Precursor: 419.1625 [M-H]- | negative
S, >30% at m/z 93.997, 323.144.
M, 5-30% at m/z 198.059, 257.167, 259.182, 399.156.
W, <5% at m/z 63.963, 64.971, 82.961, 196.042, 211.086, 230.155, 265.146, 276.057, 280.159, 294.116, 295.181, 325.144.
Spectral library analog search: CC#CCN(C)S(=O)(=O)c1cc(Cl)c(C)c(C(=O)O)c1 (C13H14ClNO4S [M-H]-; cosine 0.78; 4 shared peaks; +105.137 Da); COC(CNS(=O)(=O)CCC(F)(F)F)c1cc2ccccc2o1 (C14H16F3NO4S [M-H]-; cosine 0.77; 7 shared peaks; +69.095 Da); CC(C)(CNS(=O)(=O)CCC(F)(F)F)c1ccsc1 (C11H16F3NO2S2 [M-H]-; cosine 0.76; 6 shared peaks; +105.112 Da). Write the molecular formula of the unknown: C19H27F3N2O3S. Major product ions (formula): 399.156 C19H25F2N2O3S-, 323.144 C16H23N2O3S-, 294.116 C15H20NO3S-, 230.155 C15H20NO-, 198.059 C9H12NO2S-, 93.997 CH4NO2S-, 64.971 HO2S-. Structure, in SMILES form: CNS(=O)(=O)c1cc(C(=O)N(CCC(F)(F)F)C2CCCCC2)cc(C)c1C. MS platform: Bruker timsTOF Pro 2. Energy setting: 40 eV. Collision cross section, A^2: 199.1.
